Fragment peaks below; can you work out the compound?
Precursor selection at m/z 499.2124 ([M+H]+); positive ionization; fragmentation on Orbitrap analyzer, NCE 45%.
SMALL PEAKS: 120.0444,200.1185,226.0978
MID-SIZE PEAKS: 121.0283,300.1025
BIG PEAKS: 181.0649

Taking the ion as [M+H]+, the neutral mass is 499.2124 - 1.0073 = 498.2051 Da.
At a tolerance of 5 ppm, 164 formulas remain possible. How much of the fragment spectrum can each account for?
C22H24F2N10O2 -0.1 ppm, 100%
C24H30N6O4S +0.4 ppm, 100%
C27H27ClN8 +0.8 ppm, 95%
C32H26N4O2 -0.9 ppm, 100%
C23H28FN8O2P -1.1 ppm, 100%
Fragment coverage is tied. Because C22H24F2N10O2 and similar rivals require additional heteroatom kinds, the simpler C32H26N4O2 is chosen (-0.9 ppm; RDBE 22).
With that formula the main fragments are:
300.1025 C20H14NO2+, loss of C12H13N3
181.0649 C13H9O+, loss of C19H18N4O
Substructures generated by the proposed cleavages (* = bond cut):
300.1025 *C(=O)c1ccc(NC(=O)c2ccccc2-c2ccccc2)cc1
181.0649 *C(=O)c1ccccc1-c1ccccc1
Can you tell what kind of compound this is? Benzene and substituted derivatives / Anilides
Final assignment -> Conivaptan, C32H26N4O2, Cc1nc2c([nH]1)CCN(C(=O)c1ccc(NC(=O)c3ccccc3-c3ccccc3)cc1)c1ccccc1-2
